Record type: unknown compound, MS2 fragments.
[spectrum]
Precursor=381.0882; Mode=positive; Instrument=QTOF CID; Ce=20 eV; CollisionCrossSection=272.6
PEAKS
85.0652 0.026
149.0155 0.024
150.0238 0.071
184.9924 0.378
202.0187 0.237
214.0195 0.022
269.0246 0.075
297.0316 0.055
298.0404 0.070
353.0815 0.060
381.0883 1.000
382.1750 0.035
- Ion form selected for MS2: [M+H]+
- What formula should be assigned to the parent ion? C17H19Cl2N4O2+
- Neutral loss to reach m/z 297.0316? C5H8O
- Molecular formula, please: C17H18Cl2N4O2
- How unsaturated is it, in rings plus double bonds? 10
- Annotated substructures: amide, benzene ring, aryl chloride
- Deduced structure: CC1(Cn2cc(C(=O)NC3(c4c(Cl)cccc4Cl)CC3)nn2)COC1
